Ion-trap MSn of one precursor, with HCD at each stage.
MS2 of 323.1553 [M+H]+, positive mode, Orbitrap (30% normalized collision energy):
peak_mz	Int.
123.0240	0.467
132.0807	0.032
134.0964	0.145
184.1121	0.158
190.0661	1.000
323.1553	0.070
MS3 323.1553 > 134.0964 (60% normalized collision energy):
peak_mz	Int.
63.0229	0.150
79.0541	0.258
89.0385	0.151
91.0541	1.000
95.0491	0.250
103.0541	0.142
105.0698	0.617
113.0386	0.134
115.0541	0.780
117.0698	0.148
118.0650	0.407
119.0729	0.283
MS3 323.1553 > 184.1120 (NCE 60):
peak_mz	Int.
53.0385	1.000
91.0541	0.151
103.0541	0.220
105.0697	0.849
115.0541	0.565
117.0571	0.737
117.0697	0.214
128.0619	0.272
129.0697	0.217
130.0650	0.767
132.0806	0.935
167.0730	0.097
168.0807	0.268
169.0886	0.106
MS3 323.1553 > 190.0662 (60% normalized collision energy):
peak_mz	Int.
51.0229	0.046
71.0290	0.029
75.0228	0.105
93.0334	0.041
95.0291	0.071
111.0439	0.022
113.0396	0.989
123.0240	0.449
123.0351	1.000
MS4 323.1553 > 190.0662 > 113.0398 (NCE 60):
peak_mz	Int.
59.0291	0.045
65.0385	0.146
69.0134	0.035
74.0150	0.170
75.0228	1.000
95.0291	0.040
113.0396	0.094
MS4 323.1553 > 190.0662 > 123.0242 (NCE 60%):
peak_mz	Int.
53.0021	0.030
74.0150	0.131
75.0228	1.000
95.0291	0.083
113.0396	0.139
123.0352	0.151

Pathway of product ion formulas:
C20H20FN2O+ -(C11H8FNO)-> C9H12N+
C20H20FN2O+ -(C7H6FNO)-> C13H14N+
C20H20FN2O+ -(C9H11N)-> C11H9FNO+ -(C4H5N)-> C7H4FO+
Formula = C20H19FN2O
Smiles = O=C(NCC#CCN1CCc2ccccc2C1)c1cccc(F)c1
